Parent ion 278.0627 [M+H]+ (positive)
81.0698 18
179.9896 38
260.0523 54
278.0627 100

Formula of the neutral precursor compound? C9H15N3O3S2
Candidate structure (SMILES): O=S(N)(=O)c1cnc(NC2CCCC(O)C2)s1
MS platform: Orbitrap ID-X
CE: NCE 20%
